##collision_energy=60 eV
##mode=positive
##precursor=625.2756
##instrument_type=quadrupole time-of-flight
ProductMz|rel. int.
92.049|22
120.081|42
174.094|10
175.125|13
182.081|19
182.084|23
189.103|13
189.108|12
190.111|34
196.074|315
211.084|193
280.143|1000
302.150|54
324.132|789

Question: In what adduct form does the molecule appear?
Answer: [2M+Na]+
Question: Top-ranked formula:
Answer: C16H19N3O3
Question: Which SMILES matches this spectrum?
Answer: CCCc1nn(C2CCN(c3ccc(C)cc3)C2=O)c(=O)o1
